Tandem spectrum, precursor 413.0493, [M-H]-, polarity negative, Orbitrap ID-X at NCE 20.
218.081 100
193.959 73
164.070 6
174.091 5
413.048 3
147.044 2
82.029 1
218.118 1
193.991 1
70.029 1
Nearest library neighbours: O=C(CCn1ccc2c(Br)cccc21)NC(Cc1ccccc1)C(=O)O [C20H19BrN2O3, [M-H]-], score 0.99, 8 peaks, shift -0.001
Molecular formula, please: C20H19BrN2O3
Propose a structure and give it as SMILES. O=C(CCn1ccc2ccc(Br)cc21)NC(Cc1ccccc1)C(=O)O
